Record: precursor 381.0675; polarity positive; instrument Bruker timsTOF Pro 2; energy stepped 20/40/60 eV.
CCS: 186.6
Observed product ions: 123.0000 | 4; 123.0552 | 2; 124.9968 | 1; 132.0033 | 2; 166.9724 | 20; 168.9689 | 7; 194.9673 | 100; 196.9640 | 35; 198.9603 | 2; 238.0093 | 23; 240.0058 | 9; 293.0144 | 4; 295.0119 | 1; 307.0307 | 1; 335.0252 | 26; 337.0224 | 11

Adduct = [M+H]+
Neutral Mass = 380.0598
Fragments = 335.0252 C15H12ClN2O3S+, 238.0093 C11H9ClNOS+, 194.9673 C9H4ClOS+
Formula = C17H17ClN2O4S
Smiles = CCOC(=O)CC1C(=O)NCCN1C(=O)c1sc2ccccc2c1Cl
